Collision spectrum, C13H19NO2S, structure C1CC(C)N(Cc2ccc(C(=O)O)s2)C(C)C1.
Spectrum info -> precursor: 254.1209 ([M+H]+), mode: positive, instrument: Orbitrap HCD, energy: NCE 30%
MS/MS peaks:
{97.0105[0.09] "C5H5S+", 112.1119[0.12] "C7H14N+", 113.0054[0.02] "C5H5OS+", 141.0002[1.00] "C6H5O2S+"}
